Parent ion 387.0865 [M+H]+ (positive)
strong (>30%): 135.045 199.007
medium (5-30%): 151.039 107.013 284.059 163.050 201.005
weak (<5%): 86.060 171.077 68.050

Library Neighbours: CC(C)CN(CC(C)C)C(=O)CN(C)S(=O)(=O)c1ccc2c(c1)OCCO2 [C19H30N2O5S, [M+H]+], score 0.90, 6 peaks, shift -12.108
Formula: C15H18N2O8S
Groups: ester; amide; alcohol; sulfonamide; benzene ring; pyrrolidine
Smiles: C1(O)CC(C(=O)OCC(N)=O)N(S(=O)(=O)c2ccc3c(c2)OCCO3)C1
Instrument: Bruker timsTOF Pro 2
Collision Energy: 40 eV
Ccs: 183.6
